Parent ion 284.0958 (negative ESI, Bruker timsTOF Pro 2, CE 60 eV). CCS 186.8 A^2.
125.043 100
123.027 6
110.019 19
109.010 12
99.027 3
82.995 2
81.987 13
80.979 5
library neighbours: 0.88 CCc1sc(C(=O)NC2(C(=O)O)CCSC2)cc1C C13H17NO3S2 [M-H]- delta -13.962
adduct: [M-H]-
candidate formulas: C13H19NO4S (-1.4 ppm), C13H17ClFN3O (-4.7 ppm), C9H15N7O2S (+8.0 ppm), C9H18F2N3O3P (-8.1 ppm); 26 CHNOPSFCl formulas within 10 ppm
formula: C13H19NO4S
fragments: 125.043 C7H9S-, 123.027 C7H7S-, 110.019 C6H6S-, 109.010 C6H5S-, 81.987 C4H2S-, 80.979 C4HS-
smiles: O=C(NC(CCOC)C(=O)O)c1ccc(C(C)C)s1
